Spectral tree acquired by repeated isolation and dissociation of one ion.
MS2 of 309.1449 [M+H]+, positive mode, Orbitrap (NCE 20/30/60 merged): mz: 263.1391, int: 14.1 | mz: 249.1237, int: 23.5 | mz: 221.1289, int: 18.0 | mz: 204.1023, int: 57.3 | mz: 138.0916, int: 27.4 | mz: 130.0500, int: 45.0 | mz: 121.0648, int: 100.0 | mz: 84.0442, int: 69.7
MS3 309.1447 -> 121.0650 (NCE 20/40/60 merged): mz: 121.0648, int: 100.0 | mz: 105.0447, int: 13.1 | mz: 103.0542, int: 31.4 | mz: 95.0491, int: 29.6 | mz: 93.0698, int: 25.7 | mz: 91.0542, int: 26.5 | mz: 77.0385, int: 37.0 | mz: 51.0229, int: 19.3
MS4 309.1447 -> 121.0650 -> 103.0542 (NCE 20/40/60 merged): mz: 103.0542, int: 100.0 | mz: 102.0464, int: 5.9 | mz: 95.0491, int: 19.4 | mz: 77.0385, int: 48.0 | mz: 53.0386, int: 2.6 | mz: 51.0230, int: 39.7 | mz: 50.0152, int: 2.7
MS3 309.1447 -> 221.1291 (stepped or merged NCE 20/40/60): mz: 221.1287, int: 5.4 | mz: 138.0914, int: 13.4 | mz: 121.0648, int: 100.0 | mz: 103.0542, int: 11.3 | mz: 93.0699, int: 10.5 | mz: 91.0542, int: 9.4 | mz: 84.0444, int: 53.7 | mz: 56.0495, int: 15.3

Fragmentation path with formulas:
C15H21N2O5+ -(C7H12N2O4)-> C8H9O+ -(H2O)-> C8H7+
C15H21N2O5+ -(C3H4O3)-> C12H17N2O2+
Which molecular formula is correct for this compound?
C15H20N2O5
Any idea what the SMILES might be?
CC(=O)NC(CCC(=O)O)C(=O)NCCc1ccc(O)cc1
